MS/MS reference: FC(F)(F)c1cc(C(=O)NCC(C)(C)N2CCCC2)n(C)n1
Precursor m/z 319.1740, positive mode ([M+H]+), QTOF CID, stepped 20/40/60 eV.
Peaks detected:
5 to 30%:
70.065, 72.081, 248.101, 317.159
over 30%:
177.028, 319.174
